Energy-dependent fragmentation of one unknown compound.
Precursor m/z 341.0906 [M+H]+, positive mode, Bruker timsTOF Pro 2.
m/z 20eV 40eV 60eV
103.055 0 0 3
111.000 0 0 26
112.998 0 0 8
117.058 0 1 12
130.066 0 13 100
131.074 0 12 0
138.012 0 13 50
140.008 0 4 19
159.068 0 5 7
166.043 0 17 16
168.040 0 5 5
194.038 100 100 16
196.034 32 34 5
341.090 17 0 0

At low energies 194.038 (C10H9ClNO+) dominates the spectrum; 130.066 (C9H8N+) does so at high energies.
Composition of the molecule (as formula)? C15H17ClN2O5. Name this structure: 2-{[1-(2-chlorophenyl)-5-oxopyrrolidin-3-yl]carbamoyl}-2-methoxy-2-methylacetic acid. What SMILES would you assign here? COC(C)(C(=O)O)C(=O)NC1CC(=O)N(c2ccccc2Cl)C1.
